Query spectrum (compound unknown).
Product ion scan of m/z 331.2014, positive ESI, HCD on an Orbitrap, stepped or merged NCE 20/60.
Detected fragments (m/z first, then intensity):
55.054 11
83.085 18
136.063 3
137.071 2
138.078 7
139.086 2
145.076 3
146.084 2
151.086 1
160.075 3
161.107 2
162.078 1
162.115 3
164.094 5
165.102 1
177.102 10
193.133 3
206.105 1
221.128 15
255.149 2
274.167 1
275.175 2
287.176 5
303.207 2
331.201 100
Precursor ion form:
[M+H]+
Q: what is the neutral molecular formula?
C19H26N2O3
Proposed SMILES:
C1CCC(C(=O)Nc2ccc(N3CCCCC3=O)c(OC)c2)CC1
